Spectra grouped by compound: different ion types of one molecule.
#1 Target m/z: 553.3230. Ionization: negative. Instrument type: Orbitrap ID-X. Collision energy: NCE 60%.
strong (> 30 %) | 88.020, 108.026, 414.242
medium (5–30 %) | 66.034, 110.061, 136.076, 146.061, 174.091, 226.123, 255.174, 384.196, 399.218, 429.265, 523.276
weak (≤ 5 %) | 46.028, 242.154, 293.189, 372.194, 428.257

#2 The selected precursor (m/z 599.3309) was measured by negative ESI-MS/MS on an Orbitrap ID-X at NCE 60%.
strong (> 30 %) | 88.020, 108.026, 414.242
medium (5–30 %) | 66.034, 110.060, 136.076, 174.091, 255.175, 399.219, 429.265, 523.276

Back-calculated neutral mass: 554.3303 from 553.3230 as [M-H]-; 554.3327 from 599.3309 as [M+HCOO]-.
1. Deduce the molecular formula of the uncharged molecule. C33H44F2N2O3
2. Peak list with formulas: from the [M+HCOO]- precursor, 414.242 C28H32NO2-; 255.175 C18H23O-; 88.020 C6H2N-
3. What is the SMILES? CC1(C)CCC2(NC(=O)C(C)(F)F)CCC3(C)C(C(=O)C=C4C5(C)C=C(C#N)C(=O)C(C)(C)C5CCC43C)C2C1
4. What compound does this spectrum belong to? Omaveloxolone
